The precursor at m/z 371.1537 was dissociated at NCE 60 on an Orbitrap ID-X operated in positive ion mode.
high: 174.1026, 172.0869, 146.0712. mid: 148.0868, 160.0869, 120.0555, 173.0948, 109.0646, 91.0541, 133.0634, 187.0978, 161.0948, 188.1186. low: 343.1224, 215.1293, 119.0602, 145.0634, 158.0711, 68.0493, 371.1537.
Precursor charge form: [M+H]+. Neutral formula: C19H22N4O2S. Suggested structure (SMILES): c1ccc(C)cc1S(=O)(=O)N1CCC(c2nc3cccnc3n2CC)C1. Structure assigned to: 3-{3-ETHYL-3H-IMIDAZO[4,5-B]PYRIDIN-2-YL}-1-(3-METHYLBENZENESULFONYL)PYRROLIDINE.
